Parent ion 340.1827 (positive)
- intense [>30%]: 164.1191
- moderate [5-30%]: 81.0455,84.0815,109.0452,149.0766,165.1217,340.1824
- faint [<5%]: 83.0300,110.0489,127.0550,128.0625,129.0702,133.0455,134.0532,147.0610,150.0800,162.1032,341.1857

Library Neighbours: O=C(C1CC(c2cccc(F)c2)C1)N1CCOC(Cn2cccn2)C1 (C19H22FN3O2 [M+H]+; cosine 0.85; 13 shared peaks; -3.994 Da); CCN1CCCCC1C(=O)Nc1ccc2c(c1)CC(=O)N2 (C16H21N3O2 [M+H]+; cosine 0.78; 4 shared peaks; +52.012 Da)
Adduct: [M+H]+
Formula: C20H22FN3O
Fragments: 149.0766 C10H10F+; 134.0532 C9H7F+; 129.0702 C10H9+; 109.0452 C7H6F+; 84.0815 C5H10N+
Diagnostic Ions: 109.0452 = fluorobenzyl, 84.0815 = tetrahydropyridinium (piperidine type)
Smiles: O=C(C1CC(c2ccc(F)cc2)C1)N1CCCCC1c1ncccn1
Instrument: Bruker timsTOF Pro 2
Collision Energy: stepped 20/40/60 eV
Ccs: 185.1
